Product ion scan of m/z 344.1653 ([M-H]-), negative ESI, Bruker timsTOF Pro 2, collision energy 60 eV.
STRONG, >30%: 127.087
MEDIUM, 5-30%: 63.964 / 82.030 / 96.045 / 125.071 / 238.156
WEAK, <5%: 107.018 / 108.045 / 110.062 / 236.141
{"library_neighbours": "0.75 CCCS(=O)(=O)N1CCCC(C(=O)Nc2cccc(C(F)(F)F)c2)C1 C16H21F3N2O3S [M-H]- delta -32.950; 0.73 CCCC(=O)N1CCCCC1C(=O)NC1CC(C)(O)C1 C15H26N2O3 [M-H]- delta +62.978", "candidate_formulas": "C15H27N3O4S (+1.0 ppm), C18H26F3NS (-3.6 ppm), C17H28ClNO4 (+5.5 ppm), C19H19N7 (+6.9 ppm), C13H26F3N3O2S (+8.1 ppm); 46 CHNOPSFCl formulas within 10 ppm", "formula": "C15H27N3O4S", "smiles": "CCCS(=O)(=O)N1CCCCC1C(=O)NCCC1CCC(=O)N1", "name": "N-[2-(5-oxopyrrolidin-2-yl)ethyl]-1-(propane-1-sulfonyl)piperidine-2-carboxamide"}
